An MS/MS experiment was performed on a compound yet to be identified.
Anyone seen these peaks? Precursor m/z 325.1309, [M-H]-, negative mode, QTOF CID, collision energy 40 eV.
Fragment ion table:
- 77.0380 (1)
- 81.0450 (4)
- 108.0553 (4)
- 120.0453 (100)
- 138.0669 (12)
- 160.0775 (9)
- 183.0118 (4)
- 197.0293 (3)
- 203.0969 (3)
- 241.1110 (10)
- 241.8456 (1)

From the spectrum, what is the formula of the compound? C17H18N4O3
Please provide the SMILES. O=C(O)c1cccc(C(=O)NCc2nnc(C3CC3)n2C2CC2)c1
